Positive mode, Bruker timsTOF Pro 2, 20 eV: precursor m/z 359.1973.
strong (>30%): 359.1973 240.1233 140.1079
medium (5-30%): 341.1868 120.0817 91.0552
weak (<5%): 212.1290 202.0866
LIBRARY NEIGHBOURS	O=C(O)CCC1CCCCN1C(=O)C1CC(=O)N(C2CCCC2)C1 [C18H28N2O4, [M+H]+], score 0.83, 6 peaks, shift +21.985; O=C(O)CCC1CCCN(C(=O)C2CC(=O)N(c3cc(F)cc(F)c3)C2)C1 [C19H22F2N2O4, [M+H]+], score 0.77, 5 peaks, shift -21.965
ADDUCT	[M+H]+
CANDIDATE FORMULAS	C20H26N2O4 (+2.1 ppm), C10H27FN8O3S (-3.0 ppm), C15H26F4N2O3 (+5.8 ppm), C15H24F2N6O2 (-8.0 ppm); 54 CHNOPSFCl formulas within 10 ppm
FORMULA	C20H26N2O4
FRAGMENTS	341.1868 C20H25N2O3+; 240.1233 C12H18NO4+; 140.1079 C8H14NO+; 120.0817 C8H10N+; 91.0552 C7H7+
DIAGNOSTIC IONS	91.0552 = benzyl/tropylium
SMILES	OC(=O)CCC1CCCN(C(=O)C2CC(=O)N(Cc3ccccc3)C2)C1
NAME	3-[1-(1-benzyl-5-oxopyrrolidine-3-carbonyl)piperidin-3-yl]propanoic acid
